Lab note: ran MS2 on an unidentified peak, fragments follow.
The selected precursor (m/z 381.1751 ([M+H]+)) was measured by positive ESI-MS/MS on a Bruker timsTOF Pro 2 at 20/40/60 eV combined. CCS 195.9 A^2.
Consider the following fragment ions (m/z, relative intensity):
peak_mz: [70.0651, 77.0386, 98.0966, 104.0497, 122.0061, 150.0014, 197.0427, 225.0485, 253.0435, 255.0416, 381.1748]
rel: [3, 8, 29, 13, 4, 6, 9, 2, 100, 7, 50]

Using [M+H]+, the arithmetic 381.1751 - 1.0073 gives 380.1678 Da for M.
Taking C21H24N4OS from the 86 candidates at 10 ppm (+1.9 ppm error, RDBE 12).
Identify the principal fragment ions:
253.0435 C14H9N2OS+, loss of C7H16N2
98.0966 C6H12N+, loss of C15H13N3OS
77.0386 C6H5+, loss of C15H20N4OS; phenyl
The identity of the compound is CN1CCC(N(C)C(=O)c2cn(-c3ccccc3)nc2-c2cccs2)CC1, formula C21H24N4OS.
